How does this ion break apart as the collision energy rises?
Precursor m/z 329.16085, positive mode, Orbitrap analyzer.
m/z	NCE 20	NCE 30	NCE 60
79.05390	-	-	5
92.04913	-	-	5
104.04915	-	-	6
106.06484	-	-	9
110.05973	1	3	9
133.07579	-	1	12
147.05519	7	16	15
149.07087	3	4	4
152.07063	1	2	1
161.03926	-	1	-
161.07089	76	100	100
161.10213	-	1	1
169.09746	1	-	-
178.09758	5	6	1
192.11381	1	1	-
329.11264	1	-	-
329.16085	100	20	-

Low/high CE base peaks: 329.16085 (C17H21N4O3+) / 161.07089 (C9H9N2O+).
{"adduct": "[M+H]+", "formula": "C17H20N4O3", "smiles": "Cc1noc(C)c1CCC(=O)NCc1ccc(-c2ccnn2C)o1"}
